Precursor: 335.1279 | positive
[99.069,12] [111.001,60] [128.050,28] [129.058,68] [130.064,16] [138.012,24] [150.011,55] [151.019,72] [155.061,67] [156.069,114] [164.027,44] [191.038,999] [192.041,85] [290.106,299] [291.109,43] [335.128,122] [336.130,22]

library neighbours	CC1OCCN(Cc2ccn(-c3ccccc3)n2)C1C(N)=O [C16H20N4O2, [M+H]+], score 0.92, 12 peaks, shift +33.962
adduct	[M+H]+
neutral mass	334.1197
candidate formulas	C21H18O4 (+0.3 ppm), C16H19ClN4O2 (+2.9 ppm), C22H14N4 (-3.7 ppm), C12H23N4O3PS (-6.7 ppm), C10H24Cl2N4O4 (+9.5 ppm); 77 CHNOPSFCl formulas within 10 ppm
formula	C16H19ClN4O2
precursor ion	C16H20ClN4O2+
groups	amide, tertiary amine, benzene ring, morpholine, pyrazole, aryl chloride
smiles	c1(CN2CCOC(C)C2C(N)=O)ccn(-c2ccc(Cl)cc2)n1
instrument	Bruker timsTOF Pro 2
collision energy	stepped 20/40/60 eV
ccs	180.5
